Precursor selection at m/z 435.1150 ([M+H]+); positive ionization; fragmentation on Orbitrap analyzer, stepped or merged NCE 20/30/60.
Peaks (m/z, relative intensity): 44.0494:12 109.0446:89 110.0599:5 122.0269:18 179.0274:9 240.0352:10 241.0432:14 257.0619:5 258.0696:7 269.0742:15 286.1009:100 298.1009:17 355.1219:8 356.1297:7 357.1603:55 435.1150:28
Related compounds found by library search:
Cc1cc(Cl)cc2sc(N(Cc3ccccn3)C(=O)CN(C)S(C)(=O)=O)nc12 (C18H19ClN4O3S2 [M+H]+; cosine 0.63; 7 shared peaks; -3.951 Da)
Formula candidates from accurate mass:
C11H24ClN6O8P (-1.0 ppm), C19H22N4O4S2 (-1.2 ppm), C11H24ClFN8O3S2 (-1.9 ppm), C16H24Cl2N6O2S (+4.3 ppm); 148 CHNOPSFCl formulas within 5 ppm
Top-ranked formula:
C19H22N4O4S2
Determine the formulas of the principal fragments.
298.1009 C16H16N3OS+; 286.1009 C15H16N3OS+; 269.0742 C15H13N2OS+; 241.0432 C13H9N2OS+; 122.0269 C3H8NO2S+
IHD?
11
Which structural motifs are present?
amide, sulfonamide, benzene ring, pyridine, thiazole
Structure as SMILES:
CCOc1cccc2sc(N(Cc3ccccn3)C(=O)CN(C)S(C)(=O)=O)nc12
